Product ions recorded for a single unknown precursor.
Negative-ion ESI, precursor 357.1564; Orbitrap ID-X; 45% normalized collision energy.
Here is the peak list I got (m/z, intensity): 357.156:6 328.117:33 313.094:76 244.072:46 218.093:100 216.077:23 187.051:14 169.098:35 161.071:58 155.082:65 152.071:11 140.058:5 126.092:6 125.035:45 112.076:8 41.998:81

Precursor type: [M-H]-
Empirical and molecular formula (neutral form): C18H22N4O4
Connectivity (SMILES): CCC1(CC)NC(=O)N(CC(=O)Nc2ccc3c(c2)C(=O)NCC3)C1=O
